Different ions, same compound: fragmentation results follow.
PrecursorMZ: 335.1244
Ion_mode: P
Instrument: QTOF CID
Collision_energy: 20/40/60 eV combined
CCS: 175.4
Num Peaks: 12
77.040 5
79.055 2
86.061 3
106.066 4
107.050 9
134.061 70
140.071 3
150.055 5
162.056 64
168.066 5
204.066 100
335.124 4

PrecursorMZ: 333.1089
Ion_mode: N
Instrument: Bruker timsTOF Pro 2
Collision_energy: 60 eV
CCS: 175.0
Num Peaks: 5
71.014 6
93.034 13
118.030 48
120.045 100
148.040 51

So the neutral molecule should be 334.1171 from 335.1244 as [M+H]+; 334.1162 from 333.1089 as [M-H]-.
{"formula": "C16H18N2O6", "fragments": "from the [M+H]+ precursor, 204.066 C11H10NO3+, 162.056 C9H8NO2+, 134.061 C8H8NO+, 107.050 C7H7O+, 77.040 C6H5+", "smiles": "O=C(O)C1COCCN1C(=O)CCN1C(=O)COc2ccccc21"}
